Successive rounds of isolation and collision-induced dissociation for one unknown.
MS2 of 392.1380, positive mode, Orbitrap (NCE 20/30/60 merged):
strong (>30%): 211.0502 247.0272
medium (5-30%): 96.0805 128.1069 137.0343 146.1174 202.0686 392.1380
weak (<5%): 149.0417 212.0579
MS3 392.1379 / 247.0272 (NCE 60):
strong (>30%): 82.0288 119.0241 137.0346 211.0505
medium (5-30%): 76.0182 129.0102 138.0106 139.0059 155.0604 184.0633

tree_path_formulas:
C19H23ClN3O4+, minus C7H15NO2 gives C12H8ClN2O2+
PRECURSOR_TYPE: [M+H]+. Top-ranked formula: C19H22ClN3O4. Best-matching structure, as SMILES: COCC1(O)CCN(C(=O)Nc2ccnc(Oc3ccccc3Cl)c2)CC1.
